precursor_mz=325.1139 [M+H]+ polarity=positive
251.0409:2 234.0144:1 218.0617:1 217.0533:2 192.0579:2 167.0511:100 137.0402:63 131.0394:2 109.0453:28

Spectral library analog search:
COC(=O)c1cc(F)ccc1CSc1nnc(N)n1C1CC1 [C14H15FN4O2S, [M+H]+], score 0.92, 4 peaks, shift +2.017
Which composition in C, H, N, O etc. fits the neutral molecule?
C14H17FN4O2S
Assign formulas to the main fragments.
167.0511 C9H8FO2+; 137.0402 C8H6FO+; 109.0453 C7H6F+
Which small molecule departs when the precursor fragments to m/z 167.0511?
C5H10N4S
What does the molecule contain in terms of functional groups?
ester; methoxy; thioether; benzene ring; aryl fluoride
Elucidated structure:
CC(C)n1c(N)nnc1SCc1ccc(F)cc1C(=O)OC
MS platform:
Bruker timsTOF Pro 2
Energy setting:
40 eV
CCS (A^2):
171.7
